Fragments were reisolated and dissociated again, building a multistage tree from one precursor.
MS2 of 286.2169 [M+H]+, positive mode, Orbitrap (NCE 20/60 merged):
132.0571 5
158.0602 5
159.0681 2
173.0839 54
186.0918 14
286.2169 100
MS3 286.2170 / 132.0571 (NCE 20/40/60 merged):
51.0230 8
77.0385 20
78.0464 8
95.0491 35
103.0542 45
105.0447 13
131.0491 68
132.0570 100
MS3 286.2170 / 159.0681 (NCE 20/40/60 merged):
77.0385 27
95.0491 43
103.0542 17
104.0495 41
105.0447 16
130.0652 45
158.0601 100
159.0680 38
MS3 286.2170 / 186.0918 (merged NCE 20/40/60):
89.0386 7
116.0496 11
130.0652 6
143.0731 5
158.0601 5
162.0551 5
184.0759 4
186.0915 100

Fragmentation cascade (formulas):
C19H28NO+, minus C9H19 gives C10H9NO+
C19H28NO+, minus C7H16 gives C12H12NO+
{"formula": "C19H27NO", "smiles": "CCCCCCCCCc1cc(=O)c2ccccc2n1C", "name": "1-Methyl-2-nonylquinolin-4(1H)-one"}
